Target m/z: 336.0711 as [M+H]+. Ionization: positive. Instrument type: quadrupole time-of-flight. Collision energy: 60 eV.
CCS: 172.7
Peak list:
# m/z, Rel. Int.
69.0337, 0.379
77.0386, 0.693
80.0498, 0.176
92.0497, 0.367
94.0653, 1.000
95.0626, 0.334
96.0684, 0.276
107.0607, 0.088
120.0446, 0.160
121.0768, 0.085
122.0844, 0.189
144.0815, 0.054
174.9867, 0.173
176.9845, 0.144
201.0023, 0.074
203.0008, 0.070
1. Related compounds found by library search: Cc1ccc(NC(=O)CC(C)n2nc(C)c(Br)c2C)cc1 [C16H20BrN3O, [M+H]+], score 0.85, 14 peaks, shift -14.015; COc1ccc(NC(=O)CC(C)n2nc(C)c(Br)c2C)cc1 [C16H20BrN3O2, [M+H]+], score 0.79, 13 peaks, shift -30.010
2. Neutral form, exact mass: 335.0633
3. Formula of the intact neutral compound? C15H18BrN3O
4. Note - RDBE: 8
5. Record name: 3-(4-bromo-3,5-dimethyl-1H-pyrazol-1-yl)-N-phenylbutanamide
6. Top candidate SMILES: Cc1nn(C(C)CC(=O)Nc2ccccc2)c(C)c1Br
